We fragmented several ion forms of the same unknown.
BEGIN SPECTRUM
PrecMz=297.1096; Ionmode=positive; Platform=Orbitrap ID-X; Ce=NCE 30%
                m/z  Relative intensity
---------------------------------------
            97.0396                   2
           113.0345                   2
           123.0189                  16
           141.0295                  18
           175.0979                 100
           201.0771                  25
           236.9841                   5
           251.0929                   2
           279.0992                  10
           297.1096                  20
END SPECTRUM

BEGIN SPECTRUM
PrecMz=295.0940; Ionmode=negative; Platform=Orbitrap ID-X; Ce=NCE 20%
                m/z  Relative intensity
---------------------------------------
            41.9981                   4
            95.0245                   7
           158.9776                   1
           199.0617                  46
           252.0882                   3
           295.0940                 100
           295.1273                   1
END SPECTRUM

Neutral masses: 296.1023 from 297.1096 as [M+H]+, 296.1013 from 295.0940 as [M-H]-.
MolecularFormula: C14H12N6O2
Exercise: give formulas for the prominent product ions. from the [M-H]- precursor, 199.0617 C10H7N4O-; 95.0245 C4H3N2O-; 41.9981 CNO-
Molecular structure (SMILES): Cc1nc(-c2cccc(NC(=O)c3ccc(=O)[nH]n3)c2)n[nH]1
